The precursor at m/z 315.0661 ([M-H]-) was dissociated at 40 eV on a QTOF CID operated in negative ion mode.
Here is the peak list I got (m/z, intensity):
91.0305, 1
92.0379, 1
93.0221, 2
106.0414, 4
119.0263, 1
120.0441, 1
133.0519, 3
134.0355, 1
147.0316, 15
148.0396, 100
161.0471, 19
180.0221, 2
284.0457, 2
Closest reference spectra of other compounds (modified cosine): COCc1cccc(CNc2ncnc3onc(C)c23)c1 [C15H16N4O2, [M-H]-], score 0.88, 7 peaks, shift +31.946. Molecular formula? C15H13ClN4O2. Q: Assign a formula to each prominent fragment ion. 161.0471 C7H5N4O-; 147.0316 C6H3N4O-; 106.0414 C5H4N3-. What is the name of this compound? N-[(5-chloro-2,3-dihydro-1-benzofuran-7-yl)methyl]-3-methyl-[1,2]oxazolo[5,4-d]pyrimidin-4-amine. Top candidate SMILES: Cc1noc2ncnc(NCc3cc(Cl)cc4c3OCC4)c12.
